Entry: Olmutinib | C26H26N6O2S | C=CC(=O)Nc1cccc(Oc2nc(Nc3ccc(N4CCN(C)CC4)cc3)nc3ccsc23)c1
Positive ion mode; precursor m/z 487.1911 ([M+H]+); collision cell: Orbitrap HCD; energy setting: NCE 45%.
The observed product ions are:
mz,intensity
55.0175,202
58.0648,946
70.0647,999
72.0803,380
97.0756,195
164.0702,243
266.0379,951
268.0537,374
296.0486,200
374.1076,334
375.1149,320
376.1229,332
402.1031,342
430.1338,279
432.1735,334
487.1922,287
